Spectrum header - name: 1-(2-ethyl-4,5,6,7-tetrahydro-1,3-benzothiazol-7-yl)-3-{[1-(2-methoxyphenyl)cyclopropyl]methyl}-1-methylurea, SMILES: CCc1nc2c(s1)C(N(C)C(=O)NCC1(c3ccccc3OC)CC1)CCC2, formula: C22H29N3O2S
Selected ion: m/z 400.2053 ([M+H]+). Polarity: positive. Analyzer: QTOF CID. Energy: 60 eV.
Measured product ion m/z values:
BIG PEAKS [over 30%]:
85.0110 111.0271 [C6H7S+] 140.0536 [C7H10NS+] 166.0694 [C9H12NS+]
MID-SIZE PEAKS [5 to 30%]:
70.0656 [C4H8N+] 77.0389 [C6H5+] 91.0550 [C7H7+] 94.0658 [C6H8N+] 105.0707 [C8H9+] 128.0551 [C6H10NS+] 146.0731 152.0538 [C8H10NS+] 168.0736 181.0801 [C9H13N2S+] 195.0960 [C10H15N2S+]
Ion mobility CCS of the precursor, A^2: 197.1
